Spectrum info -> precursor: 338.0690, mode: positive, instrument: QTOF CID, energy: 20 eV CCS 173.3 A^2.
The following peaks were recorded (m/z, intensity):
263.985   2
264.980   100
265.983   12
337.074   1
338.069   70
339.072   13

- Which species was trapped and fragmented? [M+H]+
- So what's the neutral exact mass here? 337.0620
- Which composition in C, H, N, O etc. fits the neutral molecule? C15H15NO6S
- What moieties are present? carboxylic acid; sulfonamide; benzene ring; morpholine; furan
- Resolved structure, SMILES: O=C(O)c1cccc(S(=O)(=O)N2CCOCC2c2ccco2)c1
